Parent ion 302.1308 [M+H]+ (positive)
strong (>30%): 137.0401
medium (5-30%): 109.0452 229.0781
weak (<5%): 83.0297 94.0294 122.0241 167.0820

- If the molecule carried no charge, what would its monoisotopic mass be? 301.1227
- Candidate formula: C16H16FN3O2
- Deduce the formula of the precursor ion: C16H17FN3O2+
- Write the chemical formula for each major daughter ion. 229.0781 C13H10FN2O+, 137.0401 C8H6FO+, 109.0452 C7H6F+
- Fingerprint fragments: 109.0452 = fluorobenzyl
- Which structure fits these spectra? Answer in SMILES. Cc1ccc(F)cc1C(=O)Nc1ccnc(C(=O)N(C)C)c1
- Instrument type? Bruker timsTOF Pro 2
- Which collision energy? 40 eV
- Collision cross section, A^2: 173.1
